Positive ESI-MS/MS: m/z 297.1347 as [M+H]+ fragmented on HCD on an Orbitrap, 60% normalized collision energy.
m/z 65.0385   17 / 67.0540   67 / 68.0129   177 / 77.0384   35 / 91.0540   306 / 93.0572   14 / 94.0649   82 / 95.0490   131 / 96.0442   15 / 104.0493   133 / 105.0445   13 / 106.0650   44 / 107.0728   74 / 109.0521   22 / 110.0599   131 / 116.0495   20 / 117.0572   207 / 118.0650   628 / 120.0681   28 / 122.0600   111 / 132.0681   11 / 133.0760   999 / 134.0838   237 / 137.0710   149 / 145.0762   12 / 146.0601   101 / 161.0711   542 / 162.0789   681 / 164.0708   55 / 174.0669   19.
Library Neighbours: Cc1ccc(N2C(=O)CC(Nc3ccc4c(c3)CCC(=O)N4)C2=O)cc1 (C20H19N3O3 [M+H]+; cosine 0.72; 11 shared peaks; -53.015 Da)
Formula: C16H16N4O2
Groups: lactam, phenol, aniline nitrogen, benzene ring
Smiles: Cc1cc(N=Nc2ccc3c(c2)CCC(=O)N3)c(N)cc1O
